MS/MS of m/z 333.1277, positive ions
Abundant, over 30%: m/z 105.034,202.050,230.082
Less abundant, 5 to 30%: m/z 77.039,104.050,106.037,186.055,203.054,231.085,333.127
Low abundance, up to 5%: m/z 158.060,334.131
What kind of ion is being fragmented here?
[M+H]+
exact_mass_neutral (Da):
332.1195
Elemental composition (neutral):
C17H20N2O3S
Note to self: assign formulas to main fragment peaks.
230.082 C13H12NO3+; 202.050 C11H8NO3+; 77.039 C6H5+
Give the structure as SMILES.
o1c(-c2ccccc2)nc(C(=O)OCC)c1CN1CCSCC1
MS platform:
Bruker timsTOF Pro 2
Which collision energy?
20/40/60 eV combined
CCS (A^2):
183.8
